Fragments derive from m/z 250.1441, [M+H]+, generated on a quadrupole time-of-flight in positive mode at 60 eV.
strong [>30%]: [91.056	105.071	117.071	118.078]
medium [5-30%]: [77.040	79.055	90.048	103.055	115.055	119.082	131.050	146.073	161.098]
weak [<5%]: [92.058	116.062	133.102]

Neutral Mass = 249.1365
Candidate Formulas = C14H19NO3 (+1.3 ppm), C12H21F2NS (+2.2 ppm), C12H16FN5 (-8.6 ppm); 8 CHNOPSFCl formulas within 10 ppm
Formula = C14H19NO3
Precursor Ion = C14H20NO3+
Fragments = 161.098 C11H13O+, 146.073 C10H10O+, 131.050 C9H7O+, 118.078 C9H10+, 117.071 C9H9+, 115.055 C9H7+, 79.055 C6H7+, 77.040 C6H5+
Groups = carboxylic acid; amide; benzene ring
Smiles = CC(C)(C)c1ccc(C(=O)NCCC(=O)O)cc1
